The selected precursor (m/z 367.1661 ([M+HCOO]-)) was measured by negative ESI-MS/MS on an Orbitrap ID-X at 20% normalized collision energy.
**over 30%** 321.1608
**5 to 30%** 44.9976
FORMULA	C20H22N2O2
SMILES	CCOc1ccc(CNC(=O)CCc2cccc3[nH]ccc23)cc1
NAME	N-[(4-ETHOXYPHENYL)METHYL]-3-(1H-INDOL-4-YL)PROPANAMIDE
